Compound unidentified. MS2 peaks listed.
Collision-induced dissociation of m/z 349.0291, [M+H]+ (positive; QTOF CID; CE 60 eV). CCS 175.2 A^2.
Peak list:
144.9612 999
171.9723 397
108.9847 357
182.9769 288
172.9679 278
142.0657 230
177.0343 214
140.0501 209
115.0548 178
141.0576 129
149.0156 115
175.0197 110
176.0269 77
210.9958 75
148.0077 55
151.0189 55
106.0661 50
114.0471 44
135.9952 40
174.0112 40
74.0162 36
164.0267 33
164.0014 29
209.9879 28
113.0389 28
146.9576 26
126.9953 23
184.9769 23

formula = C12H14Cl2N4O2S
smiles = CN(C)S(=O)(=O)CCc1cn(-c2cccc(Cl)c2Cl)nn1
